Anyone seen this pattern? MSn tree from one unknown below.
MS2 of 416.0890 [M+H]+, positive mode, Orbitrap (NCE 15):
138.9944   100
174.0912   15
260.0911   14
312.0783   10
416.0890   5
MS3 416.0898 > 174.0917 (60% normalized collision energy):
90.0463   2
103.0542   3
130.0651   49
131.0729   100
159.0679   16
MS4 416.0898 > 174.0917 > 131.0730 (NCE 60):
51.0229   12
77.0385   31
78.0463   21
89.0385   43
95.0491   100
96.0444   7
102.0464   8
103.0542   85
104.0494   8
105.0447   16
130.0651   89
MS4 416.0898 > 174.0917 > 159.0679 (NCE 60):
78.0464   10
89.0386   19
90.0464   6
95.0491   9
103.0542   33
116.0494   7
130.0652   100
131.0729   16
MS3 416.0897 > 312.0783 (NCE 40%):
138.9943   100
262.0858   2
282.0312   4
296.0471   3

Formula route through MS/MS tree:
C21H19ClNO6+ -(C10H7ClO5)-> C11H12NO+ -(C2H3O)-> C9H9N+
C21H19ClNO6+ -(C10H7ClO5)-> C11H12NO+ -(CH3)-> C10H9NO+
C21H19ClNO6+ -(C3H4O4)-> C18H15ClNO2+
Question: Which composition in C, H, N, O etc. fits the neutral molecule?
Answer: C21H18ClNO6
Question: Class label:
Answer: Indoles and derivatives / Benzoylindoles
Question: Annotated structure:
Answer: COc1ccc2c(c1)c(CC(=O)OCC(=O)O)c(C)n2C(=O)c1ccc(Cl)cc1
Question: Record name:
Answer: acemetacin
